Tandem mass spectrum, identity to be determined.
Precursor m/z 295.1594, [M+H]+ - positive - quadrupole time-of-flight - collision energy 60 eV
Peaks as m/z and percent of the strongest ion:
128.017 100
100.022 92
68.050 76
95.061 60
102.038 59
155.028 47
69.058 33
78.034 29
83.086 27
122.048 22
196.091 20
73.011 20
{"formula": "C14H22N4OS", "smiles": "n1c(C2CCCCC2)nsc1N1CCC(C(=O)NC)C1"}
